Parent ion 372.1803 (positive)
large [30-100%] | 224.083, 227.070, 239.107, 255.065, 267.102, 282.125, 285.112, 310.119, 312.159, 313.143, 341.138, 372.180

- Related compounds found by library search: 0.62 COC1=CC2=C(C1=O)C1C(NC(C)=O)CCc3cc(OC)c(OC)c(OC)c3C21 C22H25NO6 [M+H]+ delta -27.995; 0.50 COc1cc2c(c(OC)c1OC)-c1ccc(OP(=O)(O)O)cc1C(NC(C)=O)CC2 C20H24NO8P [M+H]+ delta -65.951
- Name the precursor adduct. [M+H]+
- Formulas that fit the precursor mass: C11H23F2N7O5 (+0.4 ppm), C21H25NO5 (-0.7 ppm), C14H28ClF2N5S (+2.2 ppm), C16H34ClNO2S2 (+2.9 ppm), C15H34NO3PS2 (+3.4 ppm); 28 CHNOPSFCl formulas within 5 ppm
- Candidate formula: C21H25NO5
- What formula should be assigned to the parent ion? C21H26NO5+
- Can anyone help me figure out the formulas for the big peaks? 285.112 C17H17O4+, 267.102 C17H15O3+, 239.107 C16H15O2+
- Interpret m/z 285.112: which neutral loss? C4H9NO
- Which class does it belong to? Tropones
- Name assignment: Demecolcine
- What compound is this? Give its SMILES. CNC1CCc2cc(OC)c(OC)c(OC)c2-c2ccc(OC)c(=O)cc21
- Known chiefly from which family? Colchicaceae
- MS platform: Orbitrap ID-X, MSn scans merged into one pseudo-MS2
- Which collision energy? merged NCE 20/30/40/60
